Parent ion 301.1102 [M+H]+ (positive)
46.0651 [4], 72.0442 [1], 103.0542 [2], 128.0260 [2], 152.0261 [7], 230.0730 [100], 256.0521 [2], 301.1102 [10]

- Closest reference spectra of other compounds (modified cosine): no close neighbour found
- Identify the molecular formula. C17H17ClN2O
- Determine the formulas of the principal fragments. 230.0730 C14H13ClN+, 152.0261 C8H7ClN+, 46.0651 C2H8N+
- 2D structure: CCN=C1Nc2ccc(Cl)cc2C(C)(c2ccccc2)O1
- Instrument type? Orbitrap ID-X
- Energy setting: 20% (normalized)
